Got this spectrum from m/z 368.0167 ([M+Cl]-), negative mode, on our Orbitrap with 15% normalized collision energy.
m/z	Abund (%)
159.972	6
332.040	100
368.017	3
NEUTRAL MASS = 333.0469
FORMULA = C13H17Cl2N3OS
PRECURSOR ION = C13H17Cl3N3OS-
FRAGMENTS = 332.040 C13H16Cl2N3OS-, 159.972 C6H4Cl2N-
SMILES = C1COCCN1CCNC(=S)Nc1ccc(Cl)c(Cl)c1
